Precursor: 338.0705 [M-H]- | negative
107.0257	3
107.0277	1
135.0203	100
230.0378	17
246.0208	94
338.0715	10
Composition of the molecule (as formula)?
C18H14ClN3O2
Annotate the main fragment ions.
246.0208 C12H7ClN2O2-, 135.0203 C6H3N2O2-, 107.0257 C5H3N2O-
Elucidated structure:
O=C(Nc1ncccc1OCc1ccncc1)c1ccc(Cl)cc1
Q: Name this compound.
4-chloro-N-{3-[(pyridin-4-yl)methoxy]pyridin-2-yl}benzamide
Which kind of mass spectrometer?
Bruker timsTOF Pro 2
Collision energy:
20/40/60 eV combined
CCS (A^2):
179.2
